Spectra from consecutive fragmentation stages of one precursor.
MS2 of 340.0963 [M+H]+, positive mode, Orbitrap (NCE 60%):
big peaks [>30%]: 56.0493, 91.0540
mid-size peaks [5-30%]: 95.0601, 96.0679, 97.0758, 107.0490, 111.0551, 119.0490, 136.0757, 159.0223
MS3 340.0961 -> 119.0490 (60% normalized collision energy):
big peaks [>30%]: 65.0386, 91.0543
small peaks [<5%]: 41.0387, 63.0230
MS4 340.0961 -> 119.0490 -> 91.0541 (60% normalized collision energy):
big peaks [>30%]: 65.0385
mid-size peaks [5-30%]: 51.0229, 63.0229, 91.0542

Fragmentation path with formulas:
C14H18N3O5S+ -(C6H11N3O4S)-> C8H7O+ -(CO)-> C7H7+
{"formula": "C14H17N3O5S", "smiles": "C(c1ccc(O)cc1)C(NS(=O)(=O)c1cnn(C)c1C)C(=O)O"}
